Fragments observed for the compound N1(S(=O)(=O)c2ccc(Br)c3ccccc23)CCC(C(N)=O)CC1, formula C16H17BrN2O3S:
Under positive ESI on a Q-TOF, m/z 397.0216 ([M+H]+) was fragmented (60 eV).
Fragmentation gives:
(126.0467, 100)(C10H6+) (192.9657, 14) (204.9652, 90)(C10H6Br+) (220.9595, 8)
Collision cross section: 175.3
